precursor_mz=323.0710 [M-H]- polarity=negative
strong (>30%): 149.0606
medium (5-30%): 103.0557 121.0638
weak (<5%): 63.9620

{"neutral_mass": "324.0780", "formula": "C14H16N2O5S", "fragments": "149.0606 C9H9O2-; 103.0557 C8H7-; 63.9620 O2S-", "groups": "carboxylic acid; sulfonamide; benzene ring", "smiles": "CCc1oncc1NS(=O)(=O)c1cc(C(=O)O)cc(C)c1C", "instrument": "Bruker timsTOF Pro 2", "collision_energy": "60 eV", "ccs": "170.6"}
